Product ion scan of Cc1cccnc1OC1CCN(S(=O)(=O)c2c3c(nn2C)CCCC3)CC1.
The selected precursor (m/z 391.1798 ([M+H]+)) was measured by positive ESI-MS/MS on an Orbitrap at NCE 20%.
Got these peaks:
110.060/17
199.054/4
218.165/5
228.080/28
282.127/100
